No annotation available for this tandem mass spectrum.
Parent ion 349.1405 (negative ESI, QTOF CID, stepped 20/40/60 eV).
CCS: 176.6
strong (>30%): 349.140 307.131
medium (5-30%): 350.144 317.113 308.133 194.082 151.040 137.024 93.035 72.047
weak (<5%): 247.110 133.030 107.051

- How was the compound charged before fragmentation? [M-H]-
- Neutral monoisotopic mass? 350.1478
- Annotated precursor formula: C17H21N2O6-
- For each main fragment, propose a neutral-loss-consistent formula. 317.113 C16H17N2O5-; 307.131 C15H19N2O5-; 194.082 C10H12NO3-; 151.040 C8H7O3-; 137.024 C7H5O3-; 133.030 C8H5O2-; 93.035 C6H5O-; 72.047 C3H6NO-
- Suggest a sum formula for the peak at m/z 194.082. C10H12NO3-
- Losses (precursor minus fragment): CH4O (methanol) to 317.113, C2H2O (ketene) to 307.131
- Best-fit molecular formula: C17H22N2O6
- RDBE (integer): 8
- functional_groups: carboxylic acid, amide, methoxy, benzene ring, morpholine
- Propose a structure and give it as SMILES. COc1ccccc1C(=O)N1CCOC(CN(CC(=O)O)C(C)=O)C1
